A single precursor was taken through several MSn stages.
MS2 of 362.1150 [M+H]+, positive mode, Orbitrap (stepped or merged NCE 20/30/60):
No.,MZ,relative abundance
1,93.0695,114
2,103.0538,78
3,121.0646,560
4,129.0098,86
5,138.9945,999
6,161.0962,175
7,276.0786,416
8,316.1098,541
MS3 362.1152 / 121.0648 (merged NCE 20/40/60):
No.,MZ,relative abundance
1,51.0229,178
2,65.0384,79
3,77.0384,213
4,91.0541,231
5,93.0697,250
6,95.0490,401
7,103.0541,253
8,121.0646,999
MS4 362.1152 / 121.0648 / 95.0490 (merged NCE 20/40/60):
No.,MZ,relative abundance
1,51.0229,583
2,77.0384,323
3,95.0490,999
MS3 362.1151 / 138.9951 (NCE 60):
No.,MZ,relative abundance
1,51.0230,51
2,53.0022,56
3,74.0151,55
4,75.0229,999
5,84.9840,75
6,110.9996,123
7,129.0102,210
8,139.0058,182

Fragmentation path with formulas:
C19H21ClNO4+, minus C11H12ClNO3 gives C8H9O+, minus C2H2 gives C6H7O+
C19H21ClNO4+, minus C12H17NO3 gives C7H4ClO+
1. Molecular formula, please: C19H20ClNO4
2. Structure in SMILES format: CC(C)(Oc1ccc(CCNC(=O)c2ccc(Cl)cc2)cc1)C(=O)O
3. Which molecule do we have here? bezafibrate
